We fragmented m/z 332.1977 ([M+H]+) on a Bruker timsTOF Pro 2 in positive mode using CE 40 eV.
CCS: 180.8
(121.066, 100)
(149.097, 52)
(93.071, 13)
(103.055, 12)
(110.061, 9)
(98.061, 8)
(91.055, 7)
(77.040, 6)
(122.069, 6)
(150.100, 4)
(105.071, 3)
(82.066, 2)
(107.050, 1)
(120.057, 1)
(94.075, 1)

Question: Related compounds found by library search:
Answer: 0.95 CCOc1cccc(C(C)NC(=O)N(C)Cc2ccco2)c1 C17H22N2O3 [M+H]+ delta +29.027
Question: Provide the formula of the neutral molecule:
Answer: C18H25N3O3
Question: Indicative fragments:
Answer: 91.055 = benzyl/tropylium, 77.040 = phenyl
Question: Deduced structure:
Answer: CCOc1cccc(C(C)NC(=O)N(C)Cc2c(C)noc2C)c1
